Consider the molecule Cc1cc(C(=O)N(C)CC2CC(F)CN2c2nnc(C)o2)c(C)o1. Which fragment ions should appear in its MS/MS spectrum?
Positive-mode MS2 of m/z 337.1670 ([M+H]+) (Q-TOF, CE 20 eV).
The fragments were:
	m/z 110.061 (6.2)
	m/z 123.045 (34.7) C7H7O2+
	m/z 138.056 (25.7)
	m/z 159.093 (20.5) C7H12FN2O+
	m/z 179.082 (100.0)
	m/z 224.109 (3.7) C12H15FNO2+
	m/z 337.168 (29.0) C16H22FN4O3+
Collision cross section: 180.6
